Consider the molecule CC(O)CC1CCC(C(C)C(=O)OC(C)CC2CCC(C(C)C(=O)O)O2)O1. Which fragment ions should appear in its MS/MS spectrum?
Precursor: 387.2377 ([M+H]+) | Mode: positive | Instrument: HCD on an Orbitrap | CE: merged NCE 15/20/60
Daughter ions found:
strong (>30%): 93.070 [C7H9+] 143.071 [C7H11O3+] 167.107 [C10H15O2+] 185.118 [C10H17O3+] 203.128 [C10H19O4+]
medium (5-30%): 55.054 [C4H7+] 67.054 [C5H7+] 69.033 [C4H5O+] 69.070 [C5H9+] 83.085 [C6H11+] 111.080 [C7H11O+] 125.060 [C7H9O2+]
